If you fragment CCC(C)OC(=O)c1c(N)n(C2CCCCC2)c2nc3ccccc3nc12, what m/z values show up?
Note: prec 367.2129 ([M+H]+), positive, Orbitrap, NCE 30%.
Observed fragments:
211.062 24 C11H7N4O+
229.072 27 C11H9N4O2+
293.140 24 C17H17N4O+
311.150 100 C17H19N4O2+
367.212 5 C21H27N4O2+
